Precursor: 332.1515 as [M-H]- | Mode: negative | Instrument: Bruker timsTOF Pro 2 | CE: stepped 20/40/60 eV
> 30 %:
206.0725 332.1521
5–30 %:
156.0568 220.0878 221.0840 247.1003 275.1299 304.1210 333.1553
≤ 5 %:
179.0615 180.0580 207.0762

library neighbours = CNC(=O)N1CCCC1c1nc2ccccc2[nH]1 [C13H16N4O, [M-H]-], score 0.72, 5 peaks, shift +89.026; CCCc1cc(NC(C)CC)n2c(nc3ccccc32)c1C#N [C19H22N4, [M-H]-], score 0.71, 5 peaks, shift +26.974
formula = C19H19N5O
fragments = 304.1210 C17H14N5O-; 275.1299 C17H15N4-; 247.1003 C15H11N4-; 220.0878 C14H10N3-; 206.0725 C13H8N3-
groups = amide; nitrile; benzene ring; pyridine; pyrrolidine; imidazole
smiles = CNC(=O)C1CCCN1c1cc(C)c(C#N)c2nc3ccccc3n12
